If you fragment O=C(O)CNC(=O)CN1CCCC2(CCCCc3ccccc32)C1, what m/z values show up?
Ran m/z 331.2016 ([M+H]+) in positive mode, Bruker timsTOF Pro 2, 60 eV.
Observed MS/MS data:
strong (30-100%)	91.0549 [C7H7+] 105.0704 [C8H9+] 115.0547 [C9H7+] 117.0703 [C9H9+] 128.0624 [C10H8+] 129.0701 [C10H9+] 131.0858 [C10H11+]
medium (5-30%)	79.0550 [C6H7+] 103.0548 [C8H7+] 127.0546 [C10H7+] 141.0704 [C11H9+] 142.0780 [C11H10+] 143.0856 [C11H11+] 145.1016 [C11H13+] 155.0857 [C12H11+] 157.1017 [C12H13+] 172.1122 [C12H14N+]
weak (0-5%)	77.0394 [C6H5+] 153.0706 [C12H9+] 154.0779 [C12H10+]
